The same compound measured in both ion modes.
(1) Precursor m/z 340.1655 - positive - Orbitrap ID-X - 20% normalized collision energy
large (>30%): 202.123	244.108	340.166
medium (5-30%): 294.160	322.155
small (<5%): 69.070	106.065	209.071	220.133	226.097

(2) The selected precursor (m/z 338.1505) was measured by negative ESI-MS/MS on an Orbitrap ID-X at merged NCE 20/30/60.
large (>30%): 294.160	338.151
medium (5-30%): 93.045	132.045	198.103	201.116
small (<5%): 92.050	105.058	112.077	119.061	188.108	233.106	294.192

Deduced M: 339.1582 from 340.1655 as [M+H]+, 339.1578 from 338.1505 as [M-H]-.
1. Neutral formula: C19H21N3O3
2. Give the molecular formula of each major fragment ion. from the [M+H]+ precursor, 322.155 C19H20N3O2+, 294.160 C18H20N3O+, 244.108 C13H14N3O2+, 202.123 C13H16NO+
3. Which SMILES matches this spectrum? O=C(O)c1cccc(NCc2cccc(NC(=O)C3CCCC3)c2)n1
